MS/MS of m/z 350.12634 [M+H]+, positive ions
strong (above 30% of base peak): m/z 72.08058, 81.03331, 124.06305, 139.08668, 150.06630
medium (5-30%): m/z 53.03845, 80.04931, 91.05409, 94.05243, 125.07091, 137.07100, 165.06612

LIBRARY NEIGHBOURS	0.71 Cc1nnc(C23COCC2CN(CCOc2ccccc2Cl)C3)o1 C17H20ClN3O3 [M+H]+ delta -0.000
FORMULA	C17H20ClN3O3
FRAGMENTS	165.06612 C8H9N2O2+; 150.06630 C7H8N3O+; 139.08668 C7H11N2O+; 137.07100 C7H9N2O+; 94.05243 C5H6N2+; 81.03331 C5H5O+; 80.04931 C5H6N+; 72.08058 C4H10N+
RDBE	9
SMILES	Cc1nnc(C23COCC2CN(CCOc2ccc(Cl)cc2)C3)o1
INSTRUMENT	Orbitrap ID-X
COLLISION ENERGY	60% (normalized)
